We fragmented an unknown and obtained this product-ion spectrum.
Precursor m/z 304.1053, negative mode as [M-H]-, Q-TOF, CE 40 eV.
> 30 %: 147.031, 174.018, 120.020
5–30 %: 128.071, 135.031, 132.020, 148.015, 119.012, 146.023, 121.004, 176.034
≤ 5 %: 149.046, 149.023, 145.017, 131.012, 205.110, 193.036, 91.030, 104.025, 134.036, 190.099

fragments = 149.046 C6H5N4O-; 147.031 C6H3N4O-; 135.031 C5H3N4O-; 132.020 C6H2N3O-; 128.071 C6H10NO2-; 120.020 C5H2N3O-; 119.012 C7H3O2-
formula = C13H15N5O4
groups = carboxylic acid, amide, pyrrolidine, pyrazole, pyrimidine
smiles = O=C(Cn1[nH]cc2c(=O)ncnc1-2)N1C(C)CCC1C(=O)O
